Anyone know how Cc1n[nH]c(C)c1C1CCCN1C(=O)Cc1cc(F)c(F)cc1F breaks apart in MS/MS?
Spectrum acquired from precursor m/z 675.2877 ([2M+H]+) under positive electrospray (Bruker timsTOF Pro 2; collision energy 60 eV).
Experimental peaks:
                  n                 m/z  Relative intensity                 ion
                  1             149.107               0.100            C9H13N2+
                  2              97.077               0.070             C5H9N2+
                  3              70.066               1.000              C4H8N+
